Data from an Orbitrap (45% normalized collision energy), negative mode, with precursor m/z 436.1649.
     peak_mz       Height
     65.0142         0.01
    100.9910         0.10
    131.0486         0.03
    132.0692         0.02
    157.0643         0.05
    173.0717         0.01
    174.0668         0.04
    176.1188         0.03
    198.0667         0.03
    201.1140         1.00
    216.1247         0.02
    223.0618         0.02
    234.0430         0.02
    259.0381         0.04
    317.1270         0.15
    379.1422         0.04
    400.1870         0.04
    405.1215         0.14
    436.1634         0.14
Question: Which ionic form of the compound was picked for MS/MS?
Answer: [M-H]-
Question: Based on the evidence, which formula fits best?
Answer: C22H24ClN7O
Question: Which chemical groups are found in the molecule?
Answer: amide; secondary amine; aniline nitrogen; benzene ring; piperazine; pyrimidine; aryl chloride
Question: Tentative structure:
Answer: CNC(=O)c1ccccc1Nc1nc(Nc2ccc(N3CCNCC3)cc2)ncc1Cl
